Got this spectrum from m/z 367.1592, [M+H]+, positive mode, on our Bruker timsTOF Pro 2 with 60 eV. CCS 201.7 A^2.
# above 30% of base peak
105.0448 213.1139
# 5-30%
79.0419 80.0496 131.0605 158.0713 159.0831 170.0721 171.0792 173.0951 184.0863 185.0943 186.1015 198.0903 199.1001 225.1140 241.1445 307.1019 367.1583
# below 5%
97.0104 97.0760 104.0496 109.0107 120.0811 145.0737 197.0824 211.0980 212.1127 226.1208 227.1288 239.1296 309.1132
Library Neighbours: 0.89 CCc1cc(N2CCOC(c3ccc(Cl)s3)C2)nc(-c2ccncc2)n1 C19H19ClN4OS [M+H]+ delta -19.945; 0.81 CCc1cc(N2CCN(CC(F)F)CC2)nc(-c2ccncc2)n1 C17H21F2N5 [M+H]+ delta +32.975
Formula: C20H22N4OS
Fragments: 213.1139 C12H13N4+, 186.1015 C11H12N3+, 105.0448 C6H5N2+
Smiles: CCc1cc(N2CC(C)OC(c3ccsc3)C2)nc(-c2ccncc2)n1
